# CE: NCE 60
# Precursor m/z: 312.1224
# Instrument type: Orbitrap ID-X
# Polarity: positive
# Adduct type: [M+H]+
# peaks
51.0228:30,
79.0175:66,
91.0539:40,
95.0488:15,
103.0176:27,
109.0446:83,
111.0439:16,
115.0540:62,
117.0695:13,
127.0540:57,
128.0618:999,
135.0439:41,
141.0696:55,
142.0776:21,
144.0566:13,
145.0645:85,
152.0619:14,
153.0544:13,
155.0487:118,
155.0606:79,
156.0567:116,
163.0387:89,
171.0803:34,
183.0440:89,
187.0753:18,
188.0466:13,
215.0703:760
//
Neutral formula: C18H17NO4
Assigned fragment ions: 215.0703 C13H11O3+, 183.0440 C12H7O2+, 156.0567 C11H8O+, 155.0487 C11H7O+, 145.0645 C10H9O+, 128.0618 C10H8+, 115.0540 C9H7+, 79.0175 C5H3O+
Substructures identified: ester; methoxy; secondary amine; benzene ring; furan
Compound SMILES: COC(=O)c1ccc(-c2ccc(CNCc3ccco3)o2)cc1
